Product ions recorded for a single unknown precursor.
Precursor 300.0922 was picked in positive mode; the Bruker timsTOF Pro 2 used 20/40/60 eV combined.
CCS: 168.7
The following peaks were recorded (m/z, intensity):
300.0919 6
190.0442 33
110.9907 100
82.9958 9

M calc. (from [M+H]+): 300.0922 - 1.0073 = 299.0849 Da
Mass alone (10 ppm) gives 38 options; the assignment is C14H13N5OS, error +2.8 ppm, RDBE 11.
The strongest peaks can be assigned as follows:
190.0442 C9H8N3S+, loss of C5H6N2O
110.9907 C5H3OS+, loss of C9H11N5
82.9958 C4H3S+, loss of C10H11N5O
Portions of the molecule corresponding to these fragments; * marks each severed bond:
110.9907 *C(=O)c1ccsc1
82.9958 *c1ccsc1
We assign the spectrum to N-[3-methyl-1-(6-methylpyridazin-3-yl)-1H-pyrazol-5-yl]thiophene-3-carboxamide, formula C14H13N5OS, SMILES Cc1ccc(-n2nc(C)cc2NC(=O)c2ccsc2)nn1.
